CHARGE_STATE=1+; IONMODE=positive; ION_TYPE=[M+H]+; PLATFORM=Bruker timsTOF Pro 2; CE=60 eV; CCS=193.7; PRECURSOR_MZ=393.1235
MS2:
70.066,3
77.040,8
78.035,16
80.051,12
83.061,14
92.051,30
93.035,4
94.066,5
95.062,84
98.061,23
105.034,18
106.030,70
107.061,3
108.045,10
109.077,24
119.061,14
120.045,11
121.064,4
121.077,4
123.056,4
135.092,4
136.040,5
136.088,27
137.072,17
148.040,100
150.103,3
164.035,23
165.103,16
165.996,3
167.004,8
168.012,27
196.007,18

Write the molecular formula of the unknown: C17H20N4O5S. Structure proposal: Cn1cc(C2OCCCC2NS(=O)(=O)c2ccc3c(c2)NC(=O)CO3)cn1.
